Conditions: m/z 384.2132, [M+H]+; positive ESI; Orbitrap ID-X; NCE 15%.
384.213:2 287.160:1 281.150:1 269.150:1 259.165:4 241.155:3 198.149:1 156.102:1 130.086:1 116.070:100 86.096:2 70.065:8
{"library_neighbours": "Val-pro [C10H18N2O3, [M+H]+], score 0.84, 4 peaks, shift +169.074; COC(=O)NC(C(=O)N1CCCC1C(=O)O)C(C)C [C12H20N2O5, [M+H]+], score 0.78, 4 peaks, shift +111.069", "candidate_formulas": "C18H29N3O6 (+0.8 ppm), C19H33N3OS2 (-1.5 ppm), C21H34ClNOS (+2.5 ppm); 26 CHNOPSFCl formulas within 5 ppm", "formula": "C18H29N3O6", "smiles": "CCCNC(=O)C1OC1C(=O)NC(C(=O)N1CCCC1C(=O)O)C(C)CC"}
